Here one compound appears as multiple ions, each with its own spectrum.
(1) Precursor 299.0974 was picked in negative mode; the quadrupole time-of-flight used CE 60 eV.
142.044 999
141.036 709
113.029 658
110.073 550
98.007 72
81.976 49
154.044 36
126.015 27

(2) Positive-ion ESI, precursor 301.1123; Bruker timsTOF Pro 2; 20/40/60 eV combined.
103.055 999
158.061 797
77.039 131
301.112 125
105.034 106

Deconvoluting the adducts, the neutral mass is 300.1047 from 299.0974 as [M-H]-, 300.1050 from 301.1123 as [M+H]+.
formula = C15H16N4OS
fragments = from the [M+H]+ precursor, 158.061 C10H8NO+, 77.039 C6H5+
smiles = CC(C)c1nc(SCc2ncc(-c3ccccc3)o2)n[nH]1
name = 3-{[(5-phenyl-1,3-oxazol-2-yl)methyl]sulfanyl}-5-(propan-2-yl)-1H-1,2,4-triazole
